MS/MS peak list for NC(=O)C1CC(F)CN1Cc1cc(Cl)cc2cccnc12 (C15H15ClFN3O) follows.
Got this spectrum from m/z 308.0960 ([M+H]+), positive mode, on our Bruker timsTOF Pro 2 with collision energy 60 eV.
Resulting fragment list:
Small peaks (up to 5%) at m/z 149.016.
Mid-size peaks (5 to 30%) at m/z 114.047 140.050 [C10H6N+].
Big peaks (over 30%) at m/z 141.058 176.027 [C10H7ClN+].
CCS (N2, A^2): 164.5
